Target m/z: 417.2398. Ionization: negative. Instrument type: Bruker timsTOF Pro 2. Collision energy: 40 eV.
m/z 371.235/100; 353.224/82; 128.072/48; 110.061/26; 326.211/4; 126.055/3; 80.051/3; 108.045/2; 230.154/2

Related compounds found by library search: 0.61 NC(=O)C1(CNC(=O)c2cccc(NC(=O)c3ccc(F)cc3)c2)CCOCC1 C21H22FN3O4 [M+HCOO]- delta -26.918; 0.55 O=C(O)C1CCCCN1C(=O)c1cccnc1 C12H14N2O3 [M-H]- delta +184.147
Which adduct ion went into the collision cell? [M+HCOO]-
MONOISOTOPIC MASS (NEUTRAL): 372.2413
Which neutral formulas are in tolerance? C13H34FN6O3P (+0.5 ppm), C22H32N2O3 (+0.8 ppm), C21H37ClO3 (-4.1 ppm), C11H32N8O6 (-7.7 ppm), C19H33F5O (-9.6 ppm); 31 CHNOPSFCl formulas within 10 ppm
Assigned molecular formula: C22H32N2O3
Identify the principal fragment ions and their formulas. 371.235 C22H31N2O3-; 353.224 C22H29N2O2-; 326.211 C21H28NO2-; 128.072 C6H10NO2-; 126.055 C6H8NO2-; 110.061 C6H8NO-
Title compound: 4-{[(5,5,8,8-tetramethyl-5,6,7,8-tetrahydronaphthalen-2-yl)formamido]methyl}oxane-4-carboxamide
Predicted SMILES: CC1(C)CCC(C)(C)c2cc(C(=O)NCC3(C(N)=O)CCOCC3)ccc21
